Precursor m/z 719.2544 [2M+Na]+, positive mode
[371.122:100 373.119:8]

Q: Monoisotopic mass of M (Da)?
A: 348.1319
Q: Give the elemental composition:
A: C15H22F2N2O3S
Q: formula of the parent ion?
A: C30H44F4N4NaO6S2+
Q: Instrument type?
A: Bruker timsTOF Pro 2
Q: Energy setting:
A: 20 eV
Q: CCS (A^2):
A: 254.7
